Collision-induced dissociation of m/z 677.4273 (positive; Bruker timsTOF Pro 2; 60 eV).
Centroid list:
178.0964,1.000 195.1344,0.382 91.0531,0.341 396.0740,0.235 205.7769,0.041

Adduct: [2M+H]+
Formula: C20H26N4O
Fragments: 178.0964 C9H12N3O+; 91.0531 C7H7+
Diagnostic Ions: 91.0531 = benzyl/tropylium
Name: N-[cyclobutyl(phenyl)methyl]-4-(1H-imidazol-4-yl)piperidine-1-carboxamide
Smiles: O=C(NC(c1ccccc1)C1CCC1)N1CCC(c2c[nH]cn2)CC1
